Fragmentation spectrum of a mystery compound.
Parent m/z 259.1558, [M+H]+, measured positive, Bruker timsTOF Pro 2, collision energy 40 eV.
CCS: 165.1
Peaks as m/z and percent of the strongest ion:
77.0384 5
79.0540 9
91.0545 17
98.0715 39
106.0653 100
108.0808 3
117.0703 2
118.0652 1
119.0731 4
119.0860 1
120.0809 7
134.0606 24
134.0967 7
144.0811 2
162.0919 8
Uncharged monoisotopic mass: 258.1481. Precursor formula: C14H19N4O+. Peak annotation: 162.0919 C10H12NO+, 134.0967 C9H12N+, 134.0606 C8H8NO+, 120.0809 C8H10N+, 106.0653 C7H8N+, 98.0715 C4H8N3+, 91.0545 C7H7+, 79.0540 C6H7+. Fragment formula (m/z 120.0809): C8H10N+. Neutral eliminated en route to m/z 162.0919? C4H7N3. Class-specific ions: 77.0384 = phenyl. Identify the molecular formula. C14H18N4O. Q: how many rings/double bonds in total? 8. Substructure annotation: amide; benzene ring. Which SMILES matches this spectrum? Cc1ccc(NC(=O)CCn2nc(C)nc2C)cc1.
